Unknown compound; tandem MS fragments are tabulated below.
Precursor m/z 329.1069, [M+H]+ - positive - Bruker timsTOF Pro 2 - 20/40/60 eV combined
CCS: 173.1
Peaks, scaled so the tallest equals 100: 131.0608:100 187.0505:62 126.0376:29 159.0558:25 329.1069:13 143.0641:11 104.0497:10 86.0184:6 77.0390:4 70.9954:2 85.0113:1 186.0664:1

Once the [M+H]+ adduct is accounted for, M = 329.1069 - 1.0073 = 328.0996 Da.
Candidates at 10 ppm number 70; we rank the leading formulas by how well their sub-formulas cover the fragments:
C16H16N4O2S +0.7 ppm, 99%
C13H17FN4O3S -2.8 ppm, 99%
C14H21N2O3PS -4.3 ppm, 99%
C13H14F2N4O4 +4.0 ppm, 80%
C18H17ClN2O2 +5.4 ppm, 80%
Equal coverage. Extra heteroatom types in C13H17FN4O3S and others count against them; C16H16N4O2S stands (+0.7 ppm, RDBE 11).
Identify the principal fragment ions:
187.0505 C10H7N2O2+, loss of C6H10N2S
159.0558 C9H7N2O+, loss of C7H10N2OS
143.0641 C6H11N2S+, loss of C10H6N2O2
131.0608 C8H7N2+, loss of C8H10N2O2S
126.0376 C6H8NS+, loss of C10H9N3O2
77.0390 C6H5+, loss of C10H12N4O2S; phenyl
Fragment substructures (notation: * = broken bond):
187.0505 *C(=O)Cn1c(=O)cnc2ccccc21
159.0558 *Cn1c(=O)cnc2ccccc21
143.0641 *NCc1nc(C)c(C)s1
126.0376 *Cc1nc(C)c(C)s1
Assigned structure Cc1nc(CNC(=O)Cn2c(=O)cnc3ccccc32)sc1C; molecular formula C16H16N4O2S.
